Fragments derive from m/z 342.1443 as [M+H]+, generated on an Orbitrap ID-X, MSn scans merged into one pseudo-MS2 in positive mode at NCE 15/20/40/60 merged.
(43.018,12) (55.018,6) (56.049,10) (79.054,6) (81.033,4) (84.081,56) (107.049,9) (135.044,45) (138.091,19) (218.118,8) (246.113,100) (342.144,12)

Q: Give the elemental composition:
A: C18H19N3O4
Q: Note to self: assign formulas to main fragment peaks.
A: 246.113 C14H16NO3+; 138.091 C8H12NO+; 135.044 C8H7O2+; 84.081 C5H10N+; 43.018 C2H3O+
Q: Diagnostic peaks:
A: 84.081 = tetrahydropyridinium (piperidine type)
Q: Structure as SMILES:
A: C(=O)(C1COc2ccccc2O1)N1CCCC(Oc2cnccn2)C1
